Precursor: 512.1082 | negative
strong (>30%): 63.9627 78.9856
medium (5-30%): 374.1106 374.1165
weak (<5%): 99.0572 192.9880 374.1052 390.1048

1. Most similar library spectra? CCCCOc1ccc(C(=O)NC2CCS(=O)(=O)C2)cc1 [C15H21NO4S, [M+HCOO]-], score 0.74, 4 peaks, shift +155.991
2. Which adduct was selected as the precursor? [M+HCOO]-
3. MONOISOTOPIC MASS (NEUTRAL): 467.1104
4. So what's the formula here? C21H26ClN3O3S2
5. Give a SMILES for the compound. c1(CN2CCN(CC(=O)NC3CCS(=O)(=O)C3)CC2)ccc(-c2ccccc2Cl)s1
6. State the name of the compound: 2-(4-{[5-(2-chlorophenyl)thiophen-2-yl]methyl}piperazin-1-yl)-N-(1,1-dioxo-1lambda6-thiolan-3-yl)acetamide
7. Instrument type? Bruker timsTOF Pro 2
8. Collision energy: 60 eV
9. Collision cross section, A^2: 227.4
